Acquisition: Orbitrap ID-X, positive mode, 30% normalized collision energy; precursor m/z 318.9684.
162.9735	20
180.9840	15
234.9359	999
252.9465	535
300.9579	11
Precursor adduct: [M+H]+. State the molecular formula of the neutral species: C8H7IN4O2. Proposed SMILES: Cn1cc(I)c(C(=O)Nc2ccon2)n1.
